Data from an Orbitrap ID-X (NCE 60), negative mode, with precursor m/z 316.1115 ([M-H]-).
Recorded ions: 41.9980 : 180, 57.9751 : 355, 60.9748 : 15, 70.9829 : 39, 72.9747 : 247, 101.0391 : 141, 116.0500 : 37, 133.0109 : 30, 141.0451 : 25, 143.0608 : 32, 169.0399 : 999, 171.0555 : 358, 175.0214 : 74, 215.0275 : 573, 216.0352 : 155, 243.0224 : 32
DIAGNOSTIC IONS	41.9980 = cyanate
FORMULA	C16H19N3O2S
GROUPS	amide, thioether, benzene ring, pyrimidine
SMILES	CCN(CC)C(=O)CSc1nc(=O)cc(-c2ccccc2)[nH]1
